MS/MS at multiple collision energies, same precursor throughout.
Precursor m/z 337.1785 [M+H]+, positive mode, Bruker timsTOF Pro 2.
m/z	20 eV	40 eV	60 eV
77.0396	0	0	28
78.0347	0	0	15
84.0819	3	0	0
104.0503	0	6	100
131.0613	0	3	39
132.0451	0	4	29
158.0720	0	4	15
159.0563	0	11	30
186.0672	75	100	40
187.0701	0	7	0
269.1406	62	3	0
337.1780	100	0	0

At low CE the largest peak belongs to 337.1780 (C18H21N6O+); by high CE, 104.0503 (C7H6N+) is largest.
1. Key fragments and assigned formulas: 269.1406 C15H17N4O+, 186.0672 C10H8N3O+, 159.0563 C9H7N2O+, 158.0720 C9H8N3+, 132.0451 C8H6NO+, 131.0613 C8H7N2+, 104.0503 C7H6N+, 78.0347 C5H4N+
2. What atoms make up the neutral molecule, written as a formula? C18H20N6O
3. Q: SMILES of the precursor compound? Cc1cc(C(=O)N2CCCC(n3cccn3)C2)ccc1-n1cncn1
